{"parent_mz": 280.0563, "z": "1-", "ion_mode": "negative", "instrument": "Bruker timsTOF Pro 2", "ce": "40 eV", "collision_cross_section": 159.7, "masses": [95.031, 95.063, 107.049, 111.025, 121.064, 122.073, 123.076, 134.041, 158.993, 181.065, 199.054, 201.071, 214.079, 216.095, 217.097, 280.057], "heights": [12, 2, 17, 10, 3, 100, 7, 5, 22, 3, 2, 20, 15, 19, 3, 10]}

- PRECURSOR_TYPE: [M-H]-
- Which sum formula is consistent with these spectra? C12H12FN3O2S
- Resolved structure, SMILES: n1cc(NS(=O)(=O)c2cccc(F)c2)cnc1CC
